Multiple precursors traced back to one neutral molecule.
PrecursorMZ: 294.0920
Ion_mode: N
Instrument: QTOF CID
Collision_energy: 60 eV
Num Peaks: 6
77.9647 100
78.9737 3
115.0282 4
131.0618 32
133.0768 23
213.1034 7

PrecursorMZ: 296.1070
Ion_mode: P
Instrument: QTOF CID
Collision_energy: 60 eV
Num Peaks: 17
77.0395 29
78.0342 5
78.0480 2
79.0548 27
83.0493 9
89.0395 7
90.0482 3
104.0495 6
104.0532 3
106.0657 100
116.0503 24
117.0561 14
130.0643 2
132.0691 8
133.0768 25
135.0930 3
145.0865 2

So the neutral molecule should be 295.0993 from 294.0920 as [M-H]-; 295.0997 from 296.1070 as [M+H]+.
Formula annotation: C13H17N3O3S
Assigned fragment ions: from the [M-H]- precursor, 213.1034 C13H13N2O-, 133.0768 C8H9N2-, 131.0618 C8H7N2-, 77.9647 NO2S-
Write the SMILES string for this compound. c12ccc(NC(=O)C3CC3C)cc1N(S(N)(=O)=O)CC2
Name: 2-methyl-N-(1-sulfamoyl-2,3-dihydro-1H-indol-6-yl)cyclopropane-1-carboxamide
